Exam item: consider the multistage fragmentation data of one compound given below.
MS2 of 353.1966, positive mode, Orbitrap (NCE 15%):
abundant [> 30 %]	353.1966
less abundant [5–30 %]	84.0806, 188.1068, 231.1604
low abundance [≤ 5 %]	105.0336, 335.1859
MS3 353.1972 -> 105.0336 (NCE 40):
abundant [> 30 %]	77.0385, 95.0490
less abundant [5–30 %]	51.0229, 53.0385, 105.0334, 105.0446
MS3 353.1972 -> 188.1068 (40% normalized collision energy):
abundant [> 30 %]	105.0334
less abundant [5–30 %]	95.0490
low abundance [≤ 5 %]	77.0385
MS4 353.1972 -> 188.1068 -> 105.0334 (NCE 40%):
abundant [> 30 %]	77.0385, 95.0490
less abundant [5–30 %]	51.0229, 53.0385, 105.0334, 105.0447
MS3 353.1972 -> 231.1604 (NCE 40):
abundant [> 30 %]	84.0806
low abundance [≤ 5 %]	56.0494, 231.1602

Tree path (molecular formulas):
C20H25N4O2+ -(C13H20N4O)-> C7H5O+
C20H25N4O2+ -(C8H11N3O)-> C12H14NO+ -(C5H9N)-> C7H5O+
C20H25N4O2+ -(C7H6O2)-> C13H19N4+
ADDUCT: [M+H]+
FORMULA: C20H24N4O2
SMILES: O=C(NC1CCCN(C(=O)c2ccccc2)C1)c1n[nH]c2c1CCCC2
